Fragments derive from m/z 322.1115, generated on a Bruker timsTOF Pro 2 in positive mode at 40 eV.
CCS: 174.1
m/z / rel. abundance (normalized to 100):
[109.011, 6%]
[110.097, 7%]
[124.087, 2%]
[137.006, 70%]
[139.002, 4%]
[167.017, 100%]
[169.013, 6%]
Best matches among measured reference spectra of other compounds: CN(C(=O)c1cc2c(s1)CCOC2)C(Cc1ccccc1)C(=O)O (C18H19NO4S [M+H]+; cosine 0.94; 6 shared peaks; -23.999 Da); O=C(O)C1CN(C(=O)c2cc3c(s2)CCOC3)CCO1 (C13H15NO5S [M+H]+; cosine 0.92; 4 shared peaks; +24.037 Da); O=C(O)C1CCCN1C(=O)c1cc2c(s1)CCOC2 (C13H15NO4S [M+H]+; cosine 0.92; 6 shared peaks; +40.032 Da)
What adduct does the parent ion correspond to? [M+H]+
How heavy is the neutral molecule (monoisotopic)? 321.1035
Formula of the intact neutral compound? C16H19NO4S
Give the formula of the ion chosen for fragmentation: C16H20NO4S+
Which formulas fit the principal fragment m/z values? 167.017 C8H7O2S+, 137.006 C7H5OS+, 110.097 C7H12N+
SMILES: O=C(c1cc2c(s1)CCOC2)N1CC2CCCC2C1C(=O)O
